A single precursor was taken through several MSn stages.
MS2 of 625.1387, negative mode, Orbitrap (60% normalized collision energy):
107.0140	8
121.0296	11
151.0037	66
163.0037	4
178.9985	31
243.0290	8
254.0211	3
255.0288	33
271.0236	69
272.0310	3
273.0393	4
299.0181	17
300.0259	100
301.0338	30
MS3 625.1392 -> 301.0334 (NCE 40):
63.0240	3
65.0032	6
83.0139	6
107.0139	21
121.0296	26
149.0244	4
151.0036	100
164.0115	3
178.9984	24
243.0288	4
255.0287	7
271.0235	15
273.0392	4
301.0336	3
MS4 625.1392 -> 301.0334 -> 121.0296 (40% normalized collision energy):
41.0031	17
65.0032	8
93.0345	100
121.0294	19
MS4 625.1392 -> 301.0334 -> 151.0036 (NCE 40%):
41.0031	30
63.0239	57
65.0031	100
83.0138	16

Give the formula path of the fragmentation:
C27H29O17- -(C12H20O10)-> C15H9O7- -(C8H4O5)-> C7H5O2-
1. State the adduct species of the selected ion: [M-H]-
2. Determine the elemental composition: C27H30O17
3. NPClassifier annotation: Shikimates and Phenylpropanoids / Flavonoids
4. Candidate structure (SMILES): C1(CO)OC(Oc2ccc(-c3oc4cc(O)cc(O)c4c(=O)c3OC3OC(CO)C(O)C(O)C3O)cc2O)C(O)C(O)C1O
5. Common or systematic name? Quercetin 3,4'-diglucoside
